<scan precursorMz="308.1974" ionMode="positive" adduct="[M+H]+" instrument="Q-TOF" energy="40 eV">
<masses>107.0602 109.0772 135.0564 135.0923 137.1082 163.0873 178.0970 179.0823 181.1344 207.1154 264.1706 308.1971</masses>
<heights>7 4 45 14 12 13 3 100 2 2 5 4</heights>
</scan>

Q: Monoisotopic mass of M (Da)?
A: 307.1896
Q: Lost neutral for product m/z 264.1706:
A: C2H4O
Q: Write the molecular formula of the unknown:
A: C16H25N3O3
Q: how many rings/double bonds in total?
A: 6
Q: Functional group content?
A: amide, alcohol, pyrazole
Q: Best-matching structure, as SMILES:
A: CCn1nc2c(c1C(=O)NCC1CC(O)C1)CC(C)OC2C
